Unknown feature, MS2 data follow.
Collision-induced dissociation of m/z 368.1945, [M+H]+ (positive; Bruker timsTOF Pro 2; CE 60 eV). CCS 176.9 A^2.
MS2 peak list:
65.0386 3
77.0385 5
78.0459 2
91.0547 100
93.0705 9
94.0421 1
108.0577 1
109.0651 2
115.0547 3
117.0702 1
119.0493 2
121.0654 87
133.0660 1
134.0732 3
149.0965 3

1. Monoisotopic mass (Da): 367.1871
2. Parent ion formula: C19H25F3N3O+
3. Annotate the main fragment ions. 149.0965 C10H13O+, 121.0654 C8H9O+, 115.0547 C9H7+, 91.0547 C7H7+, 77.0385 C6H5+
4. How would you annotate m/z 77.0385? C6H5+
5. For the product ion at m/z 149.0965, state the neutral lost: C9H12F3N3
6. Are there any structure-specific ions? 91.0547 = benzyl/tropylium; 77.0385 = phenyl
7. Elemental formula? C19H24F3N3O
8. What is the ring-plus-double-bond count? 8
9. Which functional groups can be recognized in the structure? methoxy, secondary amine, benzene ring, imidazole, trifluoromethyl
10. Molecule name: [1-(2-methoxyphenyl)propan-2-yl]({[2-(trifluoromethyl)-5H,6H,7H,8H-imidazo[1,2-a]pyridin-6-yl]methyl})amine
11. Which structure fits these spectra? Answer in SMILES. COc1ccccc1CC(C)NCC1CCc2nc(C(F)(F)F)cn2C1
